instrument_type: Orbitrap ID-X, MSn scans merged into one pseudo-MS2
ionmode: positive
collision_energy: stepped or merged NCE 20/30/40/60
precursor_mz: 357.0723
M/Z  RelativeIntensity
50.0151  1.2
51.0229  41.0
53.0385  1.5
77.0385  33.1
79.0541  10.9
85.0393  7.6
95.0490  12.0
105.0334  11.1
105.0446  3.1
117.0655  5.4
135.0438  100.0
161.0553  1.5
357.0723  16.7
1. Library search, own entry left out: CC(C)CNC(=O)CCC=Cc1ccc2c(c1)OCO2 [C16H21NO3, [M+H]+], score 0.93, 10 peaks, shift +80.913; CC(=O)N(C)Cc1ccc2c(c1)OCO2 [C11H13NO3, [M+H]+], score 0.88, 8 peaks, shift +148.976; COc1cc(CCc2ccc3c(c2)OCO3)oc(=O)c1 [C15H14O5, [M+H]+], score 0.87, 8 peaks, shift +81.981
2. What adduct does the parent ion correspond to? [M+H]+
3. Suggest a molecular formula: C18H16N2O2S2
4. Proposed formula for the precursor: C18H17N2O2S2+
5. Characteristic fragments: 135.0438 = methylenedioxybenzyl or methoxybenzoyl; 77.0385 = phenyl
6. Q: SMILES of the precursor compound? C1CCCc2sc3ncnc(SCc4ccc5c(c4)OCO5)c3c21
